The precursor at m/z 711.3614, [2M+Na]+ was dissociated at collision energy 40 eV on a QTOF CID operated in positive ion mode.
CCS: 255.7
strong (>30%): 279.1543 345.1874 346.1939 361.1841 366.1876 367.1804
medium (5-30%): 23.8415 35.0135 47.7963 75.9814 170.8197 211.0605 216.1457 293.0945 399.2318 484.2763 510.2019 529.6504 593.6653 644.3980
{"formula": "C18H24N4O3", "smiles": "Cc1cc(C(=O)N2CCCC(NC(=O)CCCn3cccc3)C2)on1", "name": "N-[(3R)-1-(3-methyl-1,2-oxazole-5-carbonyl)piperidin-3-yl]-4-(1H-pyrrol-1-yl)butanamide"}
